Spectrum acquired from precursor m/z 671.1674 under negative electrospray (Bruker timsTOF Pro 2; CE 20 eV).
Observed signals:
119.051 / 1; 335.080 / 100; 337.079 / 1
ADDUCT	[2M-H]-
FORMULA	C16H17ClN2O4
SMILES	CC(NC(=O)c1cc(Cl)cn1C)c1ccc(OCC(=O)O)cc1
